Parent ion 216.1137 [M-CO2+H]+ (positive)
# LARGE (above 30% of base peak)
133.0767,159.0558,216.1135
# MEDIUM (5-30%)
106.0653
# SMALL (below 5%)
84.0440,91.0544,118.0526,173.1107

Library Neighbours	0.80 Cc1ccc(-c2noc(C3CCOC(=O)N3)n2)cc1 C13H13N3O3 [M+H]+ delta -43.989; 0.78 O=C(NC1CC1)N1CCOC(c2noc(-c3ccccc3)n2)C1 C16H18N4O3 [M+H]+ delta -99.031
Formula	C13H13N3O3
Fragments	159.0558 C9H7N2O+, 133.0767 C8H9N2+
Rdbe	9
Smiles	Cc1ccc(-c2noc(C3NC(=O)OC3C)n2)cc1
Instrument	Bruker timsTOF Pro 2
Collision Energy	20 eV
Ccs	149.4
